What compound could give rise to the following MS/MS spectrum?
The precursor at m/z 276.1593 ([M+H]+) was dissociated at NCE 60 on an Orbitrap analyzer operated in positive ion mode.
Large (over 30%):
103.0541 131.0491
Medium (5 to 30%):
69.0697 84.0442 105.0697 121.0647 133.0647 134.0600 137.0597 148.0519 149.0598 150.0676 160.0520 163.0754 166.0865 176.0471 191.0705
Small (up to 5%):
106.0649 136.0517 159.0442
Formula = C16H21NO3
Smiles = COc1ccc(C2CNC(=O)C2)cc1OC1CCCC1
Name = Rolipram
